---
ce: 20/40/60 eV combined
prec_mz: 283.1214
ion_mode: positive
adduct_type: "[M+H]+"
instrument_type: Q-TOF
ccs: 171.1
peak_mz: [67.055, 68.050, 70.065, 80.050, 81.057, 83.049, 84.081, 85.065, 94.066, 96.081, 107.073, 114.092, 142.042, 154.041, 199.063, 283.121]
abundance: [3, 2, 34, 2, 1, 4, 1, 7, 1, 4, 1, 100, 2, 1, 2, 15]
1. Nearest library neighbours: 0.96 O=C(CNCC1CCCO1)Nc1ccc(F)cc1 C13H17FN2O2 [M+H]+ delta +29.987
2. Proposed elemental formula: C14H19ClN2O2
3. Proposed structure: Cc1ccc(Cl)cc1NC(=O)CNCC1CCCO1
4. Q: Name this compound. N-(5-chloro-2-methylphenyl)-2-{[(oxolan-2-yl)methyl]amino}acetamide
